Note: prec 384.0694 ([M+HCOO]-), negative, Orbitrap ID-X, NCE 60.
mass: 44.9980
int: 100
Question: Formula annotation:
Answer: C14H17N3O3S2
Question: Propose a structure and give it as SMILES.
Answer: Cn1cc(C(=O)N2CCC(S(C)(=O)=O)C2)c(-c2cccs2)n1
